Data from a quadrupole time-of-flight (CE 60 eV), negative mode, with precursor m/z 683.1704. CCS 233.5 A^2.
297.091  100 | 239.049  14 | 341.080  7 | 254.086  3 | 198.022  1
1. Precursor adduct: [2M-H]-
2. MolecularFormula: C14H18N2O6S
3. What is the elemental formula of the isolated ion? C28H35N4O12S2-
4. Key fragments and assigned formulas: 297.091 C13H17N2O4S-, 239.049 C10H11N2O3S-
5. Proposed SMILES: Cc1cc(C(N)=O)cc(S(=O)(=O)N2CCOCC2CC(=O)O)c1
6. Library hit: 2-[4-(3-carbamoyl-5-methylbenzenesulfonyl)morpholin-3-yl]acetic acid
